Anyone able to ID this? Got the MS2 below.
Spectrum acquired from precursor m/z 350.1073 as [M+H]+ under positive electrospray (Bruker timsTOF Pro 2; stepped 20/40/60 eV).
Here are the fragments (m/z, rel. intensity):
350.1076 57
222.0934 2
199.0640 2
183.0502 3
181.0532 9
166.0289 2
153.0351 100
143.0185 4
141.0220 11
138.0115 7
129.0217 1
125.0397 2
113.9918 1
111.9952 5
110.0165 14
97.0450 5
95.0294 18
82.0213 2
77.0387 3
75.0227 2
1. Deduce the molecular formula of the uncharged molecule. C17H17ClFN3O2
2. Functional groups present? amide; methoxy; benzene ring; pyridine; pyrrolidine; aryl fluoride; aryl chloride
3. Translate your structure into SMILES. C1(NC(=O)c2cc(F)ccc2OC)CCN(c2ncccc2Cl)C1
